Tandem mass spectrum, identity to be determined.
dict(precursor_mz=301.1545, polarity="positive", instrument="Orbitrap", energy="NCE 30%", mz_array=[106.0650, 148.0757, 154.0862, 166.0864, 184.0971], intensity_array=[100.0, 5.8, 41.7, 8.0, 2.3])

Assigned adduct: [M+H]+. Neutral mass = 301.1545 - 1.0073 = 300.1472 Da.
Mass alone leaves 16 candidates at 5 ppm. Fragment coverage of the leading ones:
C17H20N2O3 -0.6 ppm, 100%
C11H21N6O2P +2.9 ppm, 99%
C14H21FN2O4 -4.4 ppm, 100%
C10H17FN8O2 +4.6 ppm, 99%
Coverage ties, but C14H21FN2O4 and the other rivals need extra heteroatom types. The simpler C17H20N2O3 is right (-0.6 ppm; RDBE 9).
Candidate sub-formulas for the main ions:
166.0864 C9H12NO2+, loss of C8H9NO
154.0862 C8H12NO2+, loss of C9H9NO
148.0757 C9H10NO+, loss of C8H11NO2
106.0650 C7H8N+, loss of C10H13NO3
Answer: C17H20N2O3, CC(=O)N(CN1C(=O)C2CCCCC2C1=O)c1ccccc1
